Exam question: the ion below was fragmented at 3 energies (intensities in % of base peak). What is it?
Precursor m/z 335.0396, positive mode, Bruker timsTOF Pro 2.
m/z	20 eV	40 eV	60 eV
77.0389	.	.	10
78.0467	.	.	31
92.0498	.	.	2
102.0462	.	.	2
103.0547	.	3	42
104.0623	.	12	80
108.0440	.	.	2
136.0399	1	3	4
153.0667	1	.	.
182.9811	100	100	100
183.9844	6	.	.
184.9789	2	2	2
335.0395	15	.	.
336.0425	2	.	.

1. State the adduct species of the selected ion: [M+H]+
2. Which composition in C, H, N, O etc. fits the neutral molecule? C15H15BrN2O2
3. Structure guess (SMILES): Cc1cc(=O)c(C(=O)NCc2ccc(Br)cc2C)c[nH]1
